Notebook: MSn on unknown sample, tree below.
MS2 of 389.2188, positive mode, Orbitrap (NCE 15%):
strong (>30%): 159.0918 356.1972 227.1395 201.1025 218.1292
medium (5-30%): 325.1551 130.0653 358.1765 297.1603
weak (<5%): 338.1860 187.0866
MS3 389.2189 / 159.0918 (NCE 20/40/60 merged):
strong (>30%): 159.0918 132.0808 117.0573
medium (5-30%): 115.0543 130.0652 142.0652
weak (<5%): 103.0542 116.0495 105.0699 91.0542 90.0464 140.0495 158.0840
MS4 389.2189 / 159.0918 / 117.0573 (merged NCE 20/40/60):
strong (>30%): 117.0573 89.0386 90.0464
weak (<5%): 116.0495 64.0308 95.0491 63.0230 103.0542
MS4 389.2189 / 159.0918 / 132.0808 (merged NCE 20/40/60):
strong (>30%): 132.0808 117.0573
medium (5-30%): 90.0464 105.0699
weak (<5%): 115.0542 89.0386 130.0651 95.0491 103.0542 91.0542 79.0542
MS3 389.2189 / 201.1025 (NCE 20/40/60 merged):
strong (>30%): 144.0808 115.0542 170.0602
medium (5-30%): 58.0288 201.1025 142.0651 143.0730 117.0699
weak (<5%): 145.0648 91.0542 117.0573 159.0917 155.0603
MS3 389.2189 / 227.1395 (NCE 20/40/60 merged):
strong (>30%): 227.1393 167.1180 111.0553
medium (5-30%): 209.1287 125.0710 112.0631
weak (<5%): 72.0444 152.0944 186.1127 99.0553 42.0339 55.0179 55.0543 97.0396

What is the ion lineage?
C20H29N4O4+, minus C10H18N2O4 gives C10H11N2+, minus C2H4N gives C8H7N+
C20H29N4O4+, minus C10H18N2O4 gives C10H11N2+, minus CHN gives C9H10N+
C20H29N4O4+, minus C8H16N2O3 gives C12H13N2O+
C20H29N4O4+, minus C9H10N2O gives C11H19N2O3+
{"adduct": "[M+H]+", "formula": "C20H28N4O4", "smiles": "CNC(=O)C(Cc1c[nH]c2ccccc12)NC(=O)C(CC(=O)NO)CC(C)C", "name": "Ilomastat"}
